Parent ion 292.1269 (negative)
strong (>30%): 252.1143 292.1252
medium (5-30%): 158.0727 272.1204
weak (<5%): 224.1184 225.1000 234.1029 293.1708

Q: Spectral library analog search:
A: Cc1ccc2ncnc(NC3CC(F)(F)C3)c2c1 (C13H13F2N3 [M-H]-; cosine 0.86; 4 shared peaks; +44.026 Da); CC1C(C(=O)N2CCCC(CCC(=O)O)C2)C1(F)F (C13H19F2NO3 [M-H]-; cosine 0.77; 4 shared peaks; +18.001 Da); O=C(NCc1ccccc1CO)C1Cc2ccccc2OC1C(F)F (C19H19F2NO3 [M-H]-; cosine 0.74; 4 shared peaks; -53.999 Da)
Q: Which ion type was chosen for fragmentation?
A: [M-H]-
Q: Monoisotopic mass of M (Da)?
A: 293.1340
Q: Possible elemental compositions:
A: C15H17F2N3O (+0.7 ppm), C10H23N5OS2 (-0.8 ppm), C9H19N5O6 (+2.2 ppm), C12H24ClN3OS (+4.5 ppm); 20 CHNOPSFCl formulas within 10 ppm
Q: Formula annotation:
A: C15H17F2N3O
Q: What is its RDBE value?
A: 8
Q: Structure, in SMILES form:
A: Cc1ccc2ncnc(NC3CCCC(F)(F)C3O)c2c1
Q: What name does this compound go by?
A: rac-(1R,6S)-2,2-difluoro-6-[(6-methylquinazolin-4-yl)amino]cyclohexan-1-ol
Q: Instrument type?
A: Bruker timsTOF Pro 2
Q: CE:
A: 20 eV
Q: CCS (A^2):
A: 189.2
